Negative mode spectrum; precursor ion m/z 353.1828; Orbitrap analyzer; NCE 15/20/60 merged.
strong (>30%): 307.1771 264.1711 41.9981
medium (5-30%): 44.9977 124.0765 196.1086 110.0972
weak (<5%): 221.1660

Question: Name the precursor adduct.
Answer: [M+HCOO]-
Question: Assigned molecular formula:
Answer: C15H24N4O3
Question: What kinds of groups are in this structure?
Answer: urea, pyrimidine
Question: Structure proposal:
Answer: N(Cc1cn(C(C)(C)C)c(=O)[nH]c1=O)C(=O)NCC1CCC1
